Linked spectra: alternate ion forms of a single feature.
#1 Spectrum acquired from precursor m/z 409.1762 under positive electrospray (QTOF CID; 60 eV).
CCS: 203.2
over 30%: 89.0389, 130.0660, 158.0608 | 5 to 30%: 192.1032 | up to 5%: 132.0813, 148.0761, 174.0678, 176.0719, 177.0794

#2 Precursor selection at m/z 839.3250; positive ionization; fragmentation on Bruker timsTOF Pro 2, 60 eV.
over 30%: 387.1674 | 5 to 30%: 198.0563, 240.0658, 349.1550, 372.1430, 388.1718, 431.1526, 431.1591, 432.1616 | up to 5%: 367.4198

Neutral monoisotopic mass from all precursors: 408.1689 from 409.1762 as [M+H]+, 408.1679 from 839.3250 as [2M+Na]+.
State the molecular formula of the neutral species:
C23H24N2O5
Main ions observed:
from the [M+H]+ precursor, 192.1032 C11H14NO2+, 176.0719 C10H10NO2+, 158.0608 C10H8NO+, 130.0660 C9H8N+, 89.0389 C7H5+
What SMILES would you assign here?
c1ccc2cc(C(=O)N3CCc4cc(OC)c(OC)cc4C3CC(=O)O)n(C)c2c1
Name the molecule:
2-[6,7-dimethoxy-2-(1-methyl-1H-indole-2-carbonyl)-1,2,3,4-tetrahydroisoquinolin-1-yl]acetic acid
